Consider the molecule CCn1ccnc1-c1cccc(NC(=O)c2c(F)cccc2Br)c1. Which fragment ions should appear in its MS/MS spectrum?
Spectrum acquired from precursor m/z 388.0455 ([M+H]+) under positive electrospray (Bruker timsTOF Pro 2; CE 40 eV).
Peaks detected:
high | 200.9354, 360.0150, 388.0468
mid | 143.0609, 161.0716, 342.0053
low | 159.0812, 186.0676, 187.1110, 189.1027
